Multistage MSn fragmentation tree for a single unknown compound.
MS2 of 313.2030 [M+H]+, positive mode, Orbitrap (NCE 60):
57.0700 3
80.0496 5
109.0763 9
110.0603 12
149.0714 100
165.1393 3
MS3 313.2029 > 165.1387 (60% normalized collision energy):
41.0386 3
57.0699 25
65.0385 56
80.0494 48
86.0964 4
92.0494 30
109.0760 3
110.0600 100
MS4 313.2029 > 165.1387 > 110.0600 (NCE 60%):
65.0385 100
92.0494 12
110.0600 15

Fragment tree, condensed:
C18H25N4O+ -(C8H8N2O)-> C10H17N2+
1. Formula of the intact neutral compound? C18H24N4O
2. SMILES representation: Cc1cc(NC(=O)N(Cc2ccccn2)CC(C)C)cc(C)n1
